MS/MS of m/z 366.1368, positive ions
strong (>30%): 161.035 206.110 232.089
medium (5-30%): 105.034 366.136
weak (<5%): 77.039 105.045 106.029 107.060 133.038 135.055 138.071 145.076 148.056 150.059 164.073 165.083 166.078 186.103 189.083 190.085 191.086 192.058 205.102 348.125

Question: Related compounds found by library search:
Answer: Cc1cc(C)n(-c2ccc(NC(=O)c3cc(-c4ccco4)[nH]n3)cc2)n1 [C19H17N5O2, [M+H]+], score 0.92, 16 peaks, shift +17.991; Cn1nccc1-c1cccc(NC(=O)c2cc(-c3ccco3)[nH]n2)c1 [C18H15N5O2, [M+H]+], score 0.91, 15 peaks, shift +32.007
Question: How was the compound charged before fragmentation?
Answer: [M+H]+
Question: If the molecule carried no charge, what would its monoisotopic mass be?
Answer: 365.1288
Question: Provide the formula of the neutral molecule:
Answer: C19H16FN5O2
Question: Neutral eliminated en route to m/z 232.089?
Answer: C7H6N2O
Question: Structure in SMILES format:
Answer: Cc1cc(C)n(-c2ccc(NC(=O)c3cc(-c4ccco4)[nH]n3)cc2F)n1
Question: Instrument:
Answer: Bruker timsTOF Pro 2
Question: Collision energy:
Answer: 40 eV
Question: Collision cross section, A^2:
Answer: 194.3
